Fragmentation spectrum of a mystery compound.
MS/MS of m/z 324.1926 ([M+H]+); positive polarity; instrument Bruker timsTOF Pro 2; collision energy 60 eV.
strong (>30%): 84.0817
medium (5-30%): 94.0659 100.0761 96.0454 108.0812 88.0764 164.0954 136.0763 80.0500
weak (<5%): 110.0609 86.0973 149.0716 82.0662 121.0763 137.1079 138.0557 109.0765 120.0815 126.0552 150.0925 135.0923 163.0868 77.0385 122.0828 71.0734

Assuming [M+H]+, subtracting the adduct gives 324.1926 - 1.0073 = 323.1853 Da for the neutral.
At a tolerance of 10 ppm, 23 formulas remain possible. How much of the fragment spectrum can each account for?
C16H25N3O4 +2.5 ppm, 97%
C14H22FN7O -5.1 ppm, 94%
C10H26N7O3P +5.7 ppm, 83%
C16H26ClN5 -7.3 ppm, 82%
C21H25NO2 -9.9 ppm, 84%
The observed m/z 138.0557 matches C7H8NO2+, which is contained in C16H25N3O4 and absent from C14H22FN7O.
Most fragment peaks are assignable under C16H25N3O4, so it is kept (+2.5 ppm, RDBE 6).
Key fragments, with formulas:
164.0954 C9H12N2O+, loss of C7H14NO3
136.0763 C8H10NO+, loss of C8H16N2O3
108.0812 C7H10N+, loss of C9H16N2O4
100.0761 C5H10NO+, loss of C11H16N2O3; methylene-morpholinium
96.0454 C5H6NO+, loss of C11H20N2O3
94.0659 C6H8N+, loss of C10H18N2O4
88.0764 C4H10NO+, loss of C12H16N2O3
84.0817 C5H10N+, loss of C11H16N2O4
80.0500 C5H6N+, loss of C11H20N2O4
Formula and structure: C16H25N3O4; CC(C)C(NCc1noc2c1COCC2)C(=O)N1CCOCC1
